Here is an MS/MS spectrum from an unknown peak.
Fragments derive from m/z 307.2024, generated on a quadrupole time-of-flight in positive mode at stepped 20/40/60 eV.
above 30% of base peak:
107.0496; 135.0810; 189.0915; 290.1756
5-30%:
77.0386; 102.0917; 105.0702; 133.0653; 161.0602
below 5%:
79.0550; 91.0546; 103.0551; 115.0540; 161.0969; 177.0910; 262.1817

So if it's [M+H]+, the molecule itself is 307.2024 - 1.0073 = 306.1951 Da.
We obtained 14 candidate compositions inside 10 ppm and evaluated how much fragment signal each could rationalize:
C10H26N8OS +0.3 ppm, 54%
C17H26N2O3 +2.6 ppm, 100%
C12H27ClN6O +5.3 ppm, 53%
C10H23FN8O2 +7.6 ppm, 53%
C17H26N2O3 was retained as the molecular formula: +2.6 ppm, RDBE 6, best fragment agreement.
Formulas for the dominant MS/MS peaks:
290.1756 C17H24NO3+, loss of ammonia (H3N)
189.0915 C12H13O2+, loss of C5H14N2O
161.0602 C10H9O2+, loss of C7H18N2O
135.0810 C9H11O+, loss of C8H16N2O2
133.0653 C9H9O+, loss of C8H18N2O2
107.0496 C7H7O+, loss of C10H20N2O2; hydroxybenzyl
105.0702 C8H9+, loss of C9H18N2O3
102.0917 C5H12NO+, loss of C12H15NO2
77.0386 C6H5+, loss of C11H22N2O3; phenyl
Product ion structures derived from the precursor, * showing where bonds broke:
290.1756 *C(=O)C(CNC(=O)C(C)(C)C)Cc1ccc(OCC)cc1
189.0915 *CC(Cc1ccc(OCC)cc1)C(*)=O
135.0810 *Cc1ccc(OCC)cc1
133.0653 *Cc1ccc(OCC)cc1
Output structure CCOc1ccc(CC(CNC(=O)C(C)(C)C)C(N)=O)cc1, formula C17H26N2O3.
